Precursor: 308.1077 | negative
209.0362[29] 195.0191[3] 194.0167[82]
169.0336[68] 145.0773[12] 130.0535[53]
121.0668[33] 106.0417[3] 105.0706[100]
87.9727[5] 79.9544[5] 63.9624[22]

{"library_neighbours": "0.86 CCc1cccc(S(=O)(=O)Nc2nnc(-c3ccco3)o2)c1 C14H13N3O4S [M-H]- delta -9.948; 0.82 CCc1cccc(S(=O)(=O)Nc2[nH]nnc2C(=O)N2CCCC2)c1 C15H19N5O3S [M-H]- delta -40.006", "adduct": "[M-H]-", "candidate_formulas": "C14H19N3O3S (+0.9 ppm), C13H21ClFNO4 (+2.1 ppm), C12H16FN7S (-7.2 ppm), C14H19F4NS (-7.9 ppm), C8H19ClF3N5O2 (-9.6 ppm); 38 CHNOPSFCl formulas within 10 ppm", "formula": "C14H19N3O3S", "fragments": "169.0336 C8H9O2S-; 105.0706 C8H9-; 63.9624 O2S-", "smiles": "CCc1ccc(S(=O)(=O)Nc2noc(C(C)(C)C)n2)cc1", "instrument": "Bruker timsTOF Pro 2", "collision_energy": "60 eV", "ccs": "177.2"}
